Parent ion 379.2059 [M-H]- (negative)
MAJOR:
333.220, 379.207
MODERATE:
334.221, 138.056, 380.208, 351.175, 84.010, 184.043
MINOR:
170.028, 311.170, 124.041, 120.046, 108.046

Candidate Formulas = C20H32N2O3S (-0.5 ppm), C21H25FN6 (+1.9 ppm), C15H27F3N6O2 (-4.2 ppm), C12H29ClN10O2 (-8.3 ppm); 52 CHNOPSFCl formulas within 10 ppm
Formula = C20H32N2O3S
Neutral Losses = C2H4 (ethylene) to 351.175
Smiles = CCC(C)(C)C1CCC(NC(=O)CN2C(=O)CC3(CCSC3)C2=O)CC1
Instrument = Bruker timsTOF Pro 2
Collision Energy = stepped 20/40/60 eV
Ccs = 194.4
